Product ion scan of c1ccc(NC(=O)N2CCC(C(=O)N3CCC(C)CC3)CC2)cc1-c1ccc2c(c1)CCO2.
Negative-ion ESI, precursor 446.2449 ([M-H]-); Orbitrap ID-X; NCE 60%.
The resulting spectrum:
41.998 [57] CNO-
110.061 [37] C6H8NO-
210.091 [31] C14H12NO-
236.071 [100] C15H10NO2-
